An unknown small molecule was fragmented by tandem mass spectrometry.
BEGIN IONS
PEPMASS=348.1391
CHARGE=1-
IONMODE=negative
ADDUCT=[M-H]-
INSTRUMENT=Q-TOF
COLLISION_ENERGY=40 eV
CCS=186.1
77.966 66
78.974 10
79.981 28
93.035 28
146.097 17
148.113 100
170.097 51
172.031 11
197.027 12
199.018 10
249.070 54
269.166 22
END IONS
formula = C17H23N3O3S
name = N-butyl-3,5-dimethyl-N-phenyl-4-sulfamoyl-1H-pyrrole-2-carboxamide
smiles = CCCCN(C(=O)c1[nH]c(C)c(S(N)(=O)=O)c1C)c1ccccc1
